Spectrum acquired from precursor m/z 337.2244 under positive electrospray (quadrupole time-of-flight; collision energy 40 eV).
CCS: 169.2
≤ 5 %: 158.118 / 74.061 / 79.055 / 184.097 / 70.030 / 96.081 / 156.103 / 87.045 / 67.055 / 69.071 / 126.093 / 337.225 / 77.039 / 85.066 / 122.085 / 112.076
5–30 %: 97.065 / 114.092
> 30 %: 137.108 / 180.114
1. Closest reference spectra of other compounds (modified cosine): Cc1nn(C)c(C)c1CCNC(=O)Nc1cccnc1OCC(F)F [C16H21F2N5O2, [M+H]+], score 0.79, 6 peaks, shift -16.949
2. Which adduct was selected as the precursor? [M+H]+
3. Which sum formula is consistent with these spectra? C17H28N4O3
4. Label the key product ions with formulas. 180.114 C9H14N3O+, 158.118 C8H16NO2+, 137.108 C8H13N2+, 114.092 C6H12NO+, 97.065 C6H9O+
5. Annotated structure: Cc1nn(C)c(C)c1CCNC(=O)N1CCOC2(CCCOC2)C1
